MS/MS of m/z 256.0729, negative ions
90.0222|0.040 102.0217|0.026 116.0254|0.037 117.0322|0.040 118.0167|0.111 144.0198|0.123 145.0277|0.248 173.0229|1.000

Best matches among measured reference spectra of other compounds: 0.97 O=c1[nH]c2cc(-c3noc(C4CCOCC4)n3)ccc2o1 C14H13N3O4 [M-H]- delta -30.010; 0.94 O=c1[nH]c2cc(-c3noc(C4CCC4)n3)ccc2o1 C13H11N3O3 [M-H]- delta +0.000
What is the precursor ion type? [M-H]-
From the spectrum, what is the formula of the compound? C13H11N3O3
Fragment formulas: 90.0222 C5H2N2-
Functional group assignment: benzene ring
Name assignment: 5-[5-(2-methylcyclopropyl)-1,2,4-oxadiazol-3-yl]-2,3-dihydro-1,3-benzoxazol-2-one
Top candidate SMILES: CC1CC1c1nc(-c2ccc3oc(=O)[nH]c3c2)no1
Which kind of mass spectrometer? Bruker timsTOF Pro 2
Energy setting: 40 eV
CCS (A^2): 165.5
